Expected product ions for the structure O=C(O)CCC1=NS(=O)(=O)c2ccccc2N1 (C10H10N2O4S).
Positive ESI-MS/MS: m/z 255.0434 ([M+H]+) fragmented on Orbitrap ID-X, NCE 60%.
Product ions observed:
<pre>
55.0176, 35.3 (C3H3O+)
79.0209, 49.1
92.0490, 100.0 (C6H6N+)
95.0488, 32.2
130.0647, 41.4 (C9H8N+)
131.0600, 72.9 (C8H7N2+)
132.9603, 34.8
</pre>
